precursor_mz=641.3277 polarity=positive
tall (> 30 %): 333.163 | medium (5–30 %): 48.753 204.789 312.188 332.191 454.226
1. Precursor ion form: [2M+Na]+
2. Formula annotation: C15H23N3O4
3. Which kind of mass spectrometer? Bruker timsTOF Pro 2
4. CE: 60 eV
5. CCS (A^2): 232.8
